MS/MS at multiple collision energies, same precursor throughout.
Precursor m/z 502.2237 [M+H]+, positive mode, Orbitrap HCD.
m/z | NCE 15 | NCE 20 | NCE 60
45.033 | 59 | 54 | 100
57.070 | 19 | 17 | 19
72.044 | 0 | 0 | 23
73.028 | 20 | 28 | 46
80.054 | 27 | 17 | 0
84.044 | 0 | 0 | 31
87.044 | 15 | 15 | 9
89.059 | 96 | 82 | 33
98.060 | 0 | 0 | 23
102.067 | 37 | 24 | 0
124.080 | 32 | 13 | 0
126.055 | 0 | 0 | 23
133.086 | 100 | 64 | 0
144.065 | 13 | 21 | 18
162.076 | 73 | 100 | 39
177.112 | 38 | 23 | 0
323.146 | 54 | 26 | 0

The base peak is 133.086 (C6H13O3+) when the collision energy is low and 45.033 (C2H5O+) when it is high.
Q: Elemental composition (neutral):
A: C18H35N3O13
Q: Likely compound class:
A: Organic oxygen compounds > Organooxygen compounds > Carbohydrates and carbohydrate conjugates
Q: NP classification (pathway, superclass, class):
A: Carbohydrates; Polyols; Amino cyclitols
Q: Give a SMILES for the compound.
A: O(C1OC(CO)C(OC2OC(CO)C(O)C(O)C2N)C(O)C1N)C1C(CO)OC(O)C(N)C1O
Q: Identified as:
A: D-Glucosaminide
